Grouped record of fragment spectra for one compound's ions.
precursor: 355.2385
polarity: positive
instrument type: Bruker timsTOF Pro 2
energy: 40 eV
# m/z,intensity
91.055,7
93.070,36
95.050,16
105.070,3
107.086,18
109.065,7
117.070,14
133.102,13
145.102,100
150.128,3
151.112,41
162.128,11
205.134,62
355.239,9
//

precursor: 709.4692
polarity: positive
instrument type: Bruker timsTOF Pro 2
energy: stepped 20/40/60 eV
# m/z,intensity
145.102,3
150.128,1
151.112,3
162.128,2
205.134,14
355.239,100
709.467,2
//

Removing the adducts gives 354.2312 from 355.2385 as [M+H]+; 354.2310 from 709.4692 as [2M+H]+.
FORMULA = C22H30N2O2
FRAGMENTS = from the [M+H]+ precursor, 205.134 C12H17N2O+, 151.112 C10H15O+, 145.102 C11H13+, 107.086 C8H11+, 93.070 C7H9+
SMILES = O=C(NCCC1Cc2ccccc2C1)NC12CC3CC(CC(O)(C3)C1)C2
